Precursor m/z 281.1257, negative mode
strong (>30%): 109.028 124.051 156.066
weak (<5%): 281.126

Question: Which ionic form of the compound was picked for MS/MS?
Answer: [M-H]-
Question: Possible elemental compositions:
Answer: C12H18N4O4 (+0.6 ppm), C12H26O3S2 (+2.3 ppm), C12H21ClF2N2O (+6.8 ppm), C10H15FN8O (-8.2 ppm); 19 CHNOPSFCl formulas within 10 ppm
Question: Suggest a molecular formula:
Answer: C12H18N4O4
Question: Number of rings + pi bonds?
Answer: 6
Question: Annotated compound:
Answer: 1-[(4-hydroxyoxan-4-yl)methyl]-3-(5-methoxypyrimidin-4-yl)urea
Question: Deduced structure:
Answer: COc1cncnc1NC(=O)NCC1(O)CCOCC1
Question: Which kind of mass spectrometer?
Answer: Bruker timsTOF Pro 2
Question: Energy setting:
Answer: 20 eV
Question: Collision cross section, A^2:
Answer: 167.4
